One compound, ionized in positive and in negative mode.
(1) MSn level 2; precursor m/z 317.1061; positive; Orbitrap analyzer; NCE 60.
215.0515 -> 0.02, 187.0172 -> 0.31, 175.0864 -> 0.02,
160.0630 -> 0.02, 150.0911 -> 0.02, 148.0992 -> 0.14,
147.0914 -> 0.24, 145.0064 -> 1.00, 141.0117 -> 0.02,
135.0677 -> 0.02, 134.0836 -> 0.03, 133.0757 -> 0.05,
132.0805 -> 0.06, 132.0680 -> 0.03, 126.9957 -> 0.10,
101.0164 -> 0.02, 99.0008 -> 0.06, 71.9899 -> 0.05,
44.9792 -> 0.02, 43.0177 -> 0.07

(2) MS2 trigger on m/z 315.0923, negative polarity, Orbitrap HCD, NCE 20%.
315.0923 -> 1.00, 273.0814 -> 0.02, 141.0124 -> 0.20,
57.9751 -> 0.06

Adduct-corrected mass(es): 316.0988 from 317.1061 as [M+H]+, 316.0996 from 315.0923 as [M-H]-.
{"formula": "C15H16N4O2S", "fragments": "from the [M+H]+ precursor, 148.0992 C9H12N2+, 147.0914 C9H11N2+, 126.9957 C4H3N2OS+, 99.0008 C3H3N2S+, 43.0177 C2H3O+", "smiles": "CC(=O)Nc1nc(C(=O)Nc2ccc3c(c2)N(C)CC3)cs1"}
